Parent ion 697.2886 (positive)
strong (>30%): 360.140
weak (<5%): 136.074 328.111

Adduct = [2M+Na]+
Formula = C15H22F3NO4
Smiles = COCC1(C(=O)O)CCCN1C(=O)C1CCCC(C(F)(F)F)C1
Name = 2-(methoxymethyl)-1-[3-(trifluoromethyl)cyclohexanecarbonyl]pyrrolidine-2-carboxylic acid
Instrument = Bruker timsTOF Pro 2
Collision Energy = stepped 20/40/60 eV
Ccs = 243.7
